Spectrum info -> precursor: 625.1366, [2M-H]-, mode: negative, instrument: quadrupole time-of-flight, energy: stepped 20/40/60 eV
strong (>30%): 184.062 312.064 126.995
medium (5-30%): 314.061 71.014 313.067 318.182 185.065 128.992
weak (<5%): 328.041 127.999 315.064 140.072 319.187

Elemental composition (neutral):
C14H16ClNO5
Annotate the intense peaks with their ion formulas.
312.064 C14H15ClNO5-, 184.062 C8H10NO4-, 126.995 C6H4ClO-, 71.014 C3H3O2-
Functional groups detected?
carboxylic acid; amide; benzene ring; morpholine; aryl chloride
Proposed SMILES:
O=C(O)C1COCCN1C(=O)CCOc1ccc(Cl)cc1
Compound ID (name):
4-[3-(4-chlorophenoxy)propanoyl]morpholine-3-carboxylic acid
